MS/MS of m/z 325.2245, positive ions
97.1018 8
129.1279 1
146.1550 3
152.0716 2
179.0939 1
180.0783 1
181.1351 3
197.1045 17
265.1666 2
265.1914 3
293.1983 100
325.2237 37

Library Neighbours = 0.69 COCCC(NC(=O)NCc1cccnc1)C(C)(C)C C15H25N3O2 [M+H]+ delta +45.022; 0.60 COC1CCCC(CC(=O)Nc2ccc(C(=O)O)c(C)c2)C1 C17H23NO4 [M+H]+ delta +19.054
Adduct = [M+H]+
Candidate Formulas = C9H28N10OS (+1.2 ppm), C15H33ClN2O3 (-2.3 ppm), C16H28N4O3 (+3.3 ppm), C13H32N4O3S (-7.1 ppm); 17 CHNOPSFCl formulas within 10 ppm
Formula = C16H28N4O3
Neutral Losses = CH4O (methanol) to 293.1983
Groups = amide, methoxy
Smiles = COCCC(NC(=O)c1cn(C2CCOCC2)nn1)C(C)(C)C
Instrument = Bruker timsTOF Pro 2
Collision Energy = 20 eV
